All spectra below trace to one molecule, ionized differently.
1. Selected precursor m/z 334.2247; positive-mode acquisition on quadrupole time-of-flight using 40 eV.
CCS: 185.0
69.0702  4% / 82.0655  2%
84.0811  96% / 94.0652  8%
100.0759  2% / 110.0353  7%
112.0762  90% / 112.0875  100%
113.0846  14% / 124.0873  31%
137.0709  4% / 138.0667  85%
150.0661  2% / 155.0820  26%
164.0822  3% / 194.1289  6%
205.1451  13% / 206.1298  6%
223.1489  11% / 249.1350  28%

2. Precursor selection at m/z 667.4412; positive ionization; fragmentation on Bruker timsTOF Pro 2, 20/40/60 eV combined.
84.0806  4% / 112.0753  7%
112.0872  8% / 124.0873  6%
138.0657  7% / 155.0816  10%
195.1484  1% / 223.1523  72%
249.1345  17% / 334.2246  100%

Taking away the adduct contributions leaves 333.2174 from 334.2247 as [M+H]+; 333.2170 from 667.4412 as [2M+H]+.
FORMULA	C17H27N5O2
FRAGMENTS	from the [2M+H]+ precursor, 334.2246 C17H28N5O2+; 249.1345 C12H17N4O2+; 155.0816 C7H11N2O2+; 138.0657 C6H8N3O+; 112.0872 C5H10N3+
SMILES	c1(CC)cc(NC(=O)C2CCCN(C(=O)NC3CCCC3)C2)[nH]n1
